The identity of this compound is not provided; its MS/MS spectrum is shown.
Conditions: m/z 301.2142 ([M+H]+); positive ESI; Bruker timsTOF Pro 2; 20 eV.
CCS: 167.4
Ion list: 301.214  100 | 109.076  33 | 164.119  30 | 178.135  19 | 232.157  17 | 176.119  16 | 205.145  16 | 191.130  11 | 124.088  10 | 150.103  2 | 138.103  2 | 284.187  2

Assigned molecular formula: C16H24N6. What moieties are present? tertiary amine; aniline nitrogen; pyrrolidine; pyrazole. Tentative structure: CCn1nccc1CN1CCCC1c1ccc(N(C)C)nn1.
